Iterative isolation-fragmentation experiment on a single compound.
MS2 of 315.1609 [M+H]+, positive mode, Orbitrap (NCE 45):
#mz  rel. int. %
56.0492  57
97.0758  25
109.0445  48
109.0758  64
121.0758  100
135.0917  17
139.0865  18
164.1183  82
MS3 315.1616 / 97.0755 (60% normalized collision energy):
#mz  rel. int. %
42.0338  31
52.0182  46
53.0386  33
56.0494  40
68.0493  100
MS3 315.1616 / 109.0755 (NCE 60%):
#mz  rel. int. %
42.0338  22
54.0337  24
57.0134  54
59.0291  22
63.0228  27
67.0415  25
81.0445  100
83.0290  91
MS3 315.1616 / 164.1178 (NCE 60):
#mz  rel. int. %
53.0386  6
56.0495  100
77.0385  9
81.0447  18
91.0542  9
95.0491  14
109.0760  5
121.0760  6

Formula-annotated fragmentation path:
C17H20FN4O+, minus C12H11FN2O gives C5H9N2+
C17H20FN4O+, minus C11H11FN2O gives C6H9N2+
C17H20FN4O+, minus C8H6FNO gives C9H14N3+
Formula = C17H19FN4O
Smiles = O=C(NCc1ccc(F)cc1)N1CCn2nc(C3CC3)cc2C1
